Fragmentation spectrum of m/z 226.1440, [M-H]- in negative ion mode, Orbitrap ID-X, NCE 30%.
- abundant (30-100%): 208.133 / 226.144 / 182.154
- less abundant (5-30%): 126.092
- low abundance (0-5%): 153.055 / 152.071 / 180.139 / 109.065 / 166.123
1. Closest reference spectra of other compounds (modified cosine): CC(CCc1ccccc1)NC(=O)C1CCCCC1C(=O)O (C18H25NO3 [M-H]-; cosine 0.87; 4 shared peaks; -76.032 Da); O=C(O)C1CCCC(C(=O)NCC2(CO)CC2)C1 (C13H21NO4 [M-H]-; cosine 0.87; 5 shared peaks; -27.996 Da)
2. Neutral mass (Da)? 227.1521
3. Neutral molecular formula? C12H21NO3
4. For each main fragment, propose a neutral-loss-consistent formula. 208.133 C12H18NO2-, 182.154 C11H20NO-, 153.055 C8H9O3-, 152.071 C8H10NO2-, 126.092 C7H12NO-
5. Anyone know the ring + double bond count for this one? 3
6. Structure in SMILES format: CC(C)(C)NC(=O)CC1(C(=O)O)CCCC1
